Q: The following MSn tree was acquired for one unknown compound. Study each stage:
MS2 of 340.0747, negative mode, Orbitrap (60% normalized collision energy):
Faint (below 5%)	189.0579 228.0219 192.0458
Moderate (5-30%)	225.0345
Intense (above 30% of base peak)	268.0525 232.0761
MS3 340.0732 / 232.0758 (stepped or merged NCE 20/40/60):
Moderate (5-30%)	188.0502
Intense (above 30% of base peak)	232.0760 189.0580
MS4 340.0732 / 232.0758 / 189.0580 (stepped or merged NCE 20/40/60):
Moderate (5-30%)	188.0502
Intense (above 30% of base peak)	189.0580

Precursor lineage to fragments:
C19H15ClNO3-, minus C3H5ClO2 gives C16H10NO-, minus C2H3O gives C14H7N-
1. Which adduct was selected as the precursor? [M-H]-
2. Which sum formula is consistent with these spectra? C19H16ClNO3
3. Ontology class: Indolecarboxylic acids and derivatives
4. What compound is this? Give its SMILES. O=C(O)c1c[nH]c2cc(Cl)c(-c3ccc(C4(O)CCC4)cc3)cc12
